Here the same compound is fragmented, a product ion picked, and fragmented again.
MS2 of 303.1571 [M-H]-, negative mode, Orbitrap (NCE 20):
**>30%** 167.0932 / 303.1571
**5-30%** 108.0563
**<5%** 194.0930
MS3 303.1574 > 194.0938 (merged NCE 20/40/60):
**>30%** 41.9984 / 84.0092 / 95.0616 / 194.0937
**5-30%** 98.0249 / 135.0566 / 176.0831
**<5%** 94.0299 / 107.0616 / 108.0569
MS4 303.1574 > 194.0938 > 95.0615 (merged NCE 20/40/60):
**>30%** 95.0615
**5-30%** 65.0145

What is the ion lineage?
C14H19N6O2- -(C5H7N3)-> C9H12N3O2- -(C4H5NO2)-> C5H7N2-
formula	C14H20N6O2
smiles	N(CC1CCC(c2ncn[nH]2)O1)C(=O)Cn1nc(C)cc1C
